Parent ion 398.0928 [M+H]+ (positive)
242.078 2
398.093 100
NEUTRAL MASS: 397.0854
CANDIDATE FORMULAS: C18H13ClFN7O (+0.3 ppm), C15H13F6N3O3 (-1.5 ppm), C16H17F5NO3P (-2.8 ppm), C9H19Cl2F2N7O4 (+2.9 ppm); 92 CHNOPSFCl formulas within 5 ppm
FORMULA: C18H13ClFN7O
GROUPS: lactam; benzene ring; imidazole; pyrazole; pyrimidine; aryl fluoride; aryl chloride
SMILES: c1(C)nn(-c2ncnc3nc[nH]c23)c2c1C(c1ccc(F)cc1Cl)CC(=O)N2
NAME: TM-N1324
INSTRUMENT: Orbitrap ID-X
COLLISION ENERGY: 20% (normalized)
